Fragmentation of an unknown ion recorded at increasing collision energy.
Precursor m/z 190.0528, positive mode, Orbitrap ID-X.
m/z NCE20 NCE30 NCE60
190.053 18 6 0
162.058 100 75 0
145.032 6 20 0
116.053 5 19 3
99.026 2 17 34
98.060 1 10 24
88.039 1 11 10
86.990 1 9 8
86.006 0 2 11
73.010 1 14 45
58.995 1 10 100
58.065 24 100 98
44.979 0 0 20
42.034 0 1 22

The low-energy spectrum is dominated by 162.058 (C6H12NO2S+), the high-energy spectrum by 58.995 (C2H3S+).
Precursor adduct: [M+H]+. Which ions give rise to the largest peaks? 162.058 C6H12NO2S+; 145.032 C6H9O2S+; 116.053 C5H10NS+; 99.026 C5H7S+; 98.060 C5H8NO+; 88.039 C3H6NO2+; 86.006 C3H4NS+; 73.010 C3H5S+. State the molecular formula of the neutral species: C7H11NO3S. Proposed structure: CC1(C)SCC(C(=O)O)NC1=O. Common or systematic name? (3S)-6,6-dimethyl-5-oxothiomorpholine-3-carboxylic acid.
